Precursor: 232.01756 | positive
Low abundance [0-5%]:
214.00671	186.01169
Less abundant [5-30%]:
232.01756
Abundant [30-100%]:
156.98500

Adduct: [M+H]+
Candidate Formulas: C9H7ClFNO3 (+1.9 ppm), C5H8F2NO5P (-2.3 ppm), C6H8ClF2NO4 (-3.1 ppm), C5H6ClN7S (+3.9 ppm), C7H6FN3O3S (-4.8 ppm); 12 CHNOPSFCl formulas within 5 ppm
Formula: C9H7ClFNO3
Smiles: O=C(O)CNC(=O)c1c(F)cccc1Cl
Instrument: Orbitrap ID-X
Collision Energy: 15% (normalized)
